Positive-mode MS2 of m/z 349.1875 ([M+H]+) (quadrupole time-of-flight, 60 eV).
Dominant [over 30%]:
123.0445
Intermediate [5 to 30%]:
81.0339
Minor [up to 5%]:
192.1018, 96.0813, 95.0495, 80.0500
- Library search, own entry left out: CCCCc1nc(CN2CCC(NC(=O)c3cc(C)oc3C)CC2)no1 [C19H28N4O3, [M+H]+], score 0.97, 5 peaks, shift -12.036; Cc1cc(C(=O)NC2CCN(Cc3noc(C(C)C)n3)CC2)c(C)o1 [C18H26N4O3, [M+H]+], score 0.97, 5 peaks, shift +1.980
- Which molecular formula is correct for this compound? C17H24N4O4
- Suggested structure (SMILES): COCc1nc(CN2CCC(NC(=O)c3cc(C)oc3C)CC2)no1
- Putative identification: N-(1-{[5-(methoxymethyl)-1,2,4-oxadiazol-3-yl]methyl}piperidin-4-yl)-2,5-dimethylfuran-3-carboxamide
